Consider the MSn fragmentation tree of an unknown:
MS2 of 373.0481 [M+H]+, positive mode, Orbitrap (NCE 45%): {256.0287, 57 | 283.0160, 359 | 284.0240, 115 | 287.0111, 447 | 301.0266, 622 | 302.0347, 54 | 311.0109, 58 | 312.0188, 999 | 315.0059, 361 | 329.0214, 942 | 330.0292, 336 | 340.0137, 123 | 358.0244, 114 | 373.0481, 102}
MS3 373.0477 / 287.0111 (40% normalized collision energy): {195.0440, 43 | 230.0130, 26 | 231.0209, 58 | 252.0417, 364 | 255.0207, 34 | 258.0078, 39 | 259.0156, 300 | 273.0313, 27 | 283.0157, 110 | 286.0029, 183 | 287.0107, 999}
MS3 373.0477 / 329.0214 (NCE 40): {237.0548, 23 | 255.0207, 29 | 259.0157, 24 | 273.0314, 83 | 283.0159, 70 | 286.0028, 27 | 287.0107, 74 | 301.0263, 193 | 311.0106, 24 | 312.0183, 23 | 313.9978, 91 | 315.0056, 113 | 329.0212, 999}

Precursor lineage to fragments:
C19H14ClO6+, minus C4H6O2 gives C15H8ClO4+
C19H14ClO6+, minus C2H4O gives C17H10ClO5+
Which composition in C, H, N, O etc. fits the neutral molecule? C19H13ClO6. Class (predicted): Benzopyrans / 1-benzopyrans. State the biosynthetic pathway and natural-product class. Polyketides; Xanthones. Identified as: Austocystin A. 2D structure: COc1c(Cl)ccc2oc3cc4c(c(OC)c3c(=O)c12)C1C=COC1O4.
